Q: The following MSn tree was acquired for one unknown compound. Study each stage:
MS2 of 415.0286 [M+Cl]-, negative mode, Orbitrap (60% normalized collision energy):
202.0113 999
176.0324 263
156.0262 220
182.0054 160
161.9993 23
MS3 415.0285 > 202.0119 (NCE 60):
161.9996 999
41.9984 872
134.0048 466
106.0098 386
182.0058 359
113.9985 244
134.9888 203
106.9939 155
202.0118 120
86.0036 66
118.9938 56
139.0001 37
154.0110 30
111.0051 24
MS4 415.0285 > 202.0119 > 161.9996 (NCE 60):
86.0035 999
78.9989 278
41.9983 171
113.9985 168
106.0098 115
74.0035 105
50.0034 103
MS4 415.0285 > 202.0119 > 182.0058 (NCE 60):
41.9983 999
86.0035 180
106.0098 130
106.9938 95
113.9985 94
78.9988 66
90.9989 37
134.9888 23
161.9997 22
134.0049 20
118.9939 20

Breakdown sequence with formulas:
C15H10ClF6N2O3- -(C7H7ClF3NO)-> C8H3F3NO2- -(F2H2)-> C8HFNO2-
C15H10ClF6N2O3- -(C7H7ClF3NO)-> C8H3F3NO2- -(FH)-> C8H2F2NO2-
Formula: C15H10F6N2O3
What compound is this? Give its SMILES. O=C(Nc1cc(C(F)(F)F)ccc1O)Nc1cc(C(F)(F)F)ccc1O
